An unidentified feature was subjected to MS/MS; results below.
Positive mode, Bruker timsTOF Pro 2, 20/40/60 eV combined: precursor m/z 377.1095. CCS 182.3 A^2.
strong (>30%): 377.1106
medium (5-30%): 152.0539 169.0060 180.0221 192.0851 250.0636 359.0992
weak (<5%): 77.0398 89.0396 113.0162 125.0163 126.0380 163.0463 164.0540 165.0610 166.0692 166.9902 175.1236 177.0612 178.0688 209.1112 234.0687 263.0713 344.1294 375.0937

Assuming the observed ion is [M+H]+, M is 377.1095 - 1.0073 = 376.1022 Da.
Of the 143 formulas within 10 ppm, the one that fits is C19H21ClN2O2S (+2.7 ppm, RDBE 10).
Annotated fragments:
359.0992 C19H20ClN2OS+, loss of water (H2O)
250.0636 C13H13ClNO2+, loss of C6H9NS
192.0851 C11H14NS+, loss of C8H8ClNO2
180.0221 C9H7ClNO+, loss of C10H15NOS
152.0539 C8H10NS+, loss of C11H12ClNO2
Substructures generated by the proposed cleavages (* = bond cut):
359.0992 *C(=O)c1cccc(Cl)c1CN1CCC(c2nc3c(s2)CCC3)CC1
250.0636 *C1CCN(Cc2c(Cl)cccc2C(=O)O)CC1
192.0851 *CCC(CC*)c1nc2c(s1)CCC2
Identified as O=C(O)c1cccc(Cl)c1CN1CCC(c2nc3c(s2)CCC3)CC1 (molecular formula C19H21ClN2O2S).
